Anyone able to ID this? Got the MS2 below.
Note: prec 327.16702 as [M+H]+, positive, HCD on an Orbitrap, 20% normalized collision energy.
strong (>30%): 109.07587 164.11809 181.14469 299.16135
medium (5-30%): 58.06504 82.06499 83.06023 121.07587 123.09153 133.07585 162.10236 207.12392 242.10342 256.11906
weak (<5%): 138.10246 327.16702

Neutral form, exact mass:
326.1604
Formula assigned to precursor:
C15H19N8O+
Key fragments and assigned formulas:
181.14469 C9H17N4+, 164.11809 C9H14N3+, 123.09153 C7H11N2+, 121.07587 C7H9N2+, 109.07587 C6H9N2+
Calculated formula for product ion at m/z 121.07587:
C7H9N2+
Which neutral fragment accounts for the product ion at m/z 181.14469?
C6H2N4O
Formula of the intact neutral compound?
C15H18N8O
IHD?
11
What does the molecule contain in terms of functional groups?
amide; tertiary amine; pyridine; pyrrolidine; imidazole
Which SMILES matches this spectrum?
CN1CC(NC(=O)c2ccn3nnnc3c2)C(c2cncn2C)C1
